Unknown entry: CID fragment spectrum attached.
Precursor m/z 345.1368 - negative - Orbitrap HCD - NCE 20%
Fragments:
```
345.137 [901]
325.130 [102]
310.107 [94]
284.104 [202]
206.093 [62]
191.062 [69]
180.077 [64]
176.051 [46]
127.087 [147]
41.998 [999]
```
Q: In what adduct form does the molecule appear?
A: [M-H]-
Q: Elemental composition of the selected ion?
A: C17H18FN4O3-
Q: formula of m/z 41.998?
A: CNO-
Q: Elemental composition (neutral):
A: C17H19FN4O3
Q: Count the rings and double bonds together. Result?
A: 10
Q: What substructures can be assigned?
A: lactam; urea; benzene ring; piperazine; aryl fluoride
Q: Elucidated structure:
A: Cc1c(NC(=O)N2CC(=O)N(C)C(C)C2)noc1-c1ccccc1F
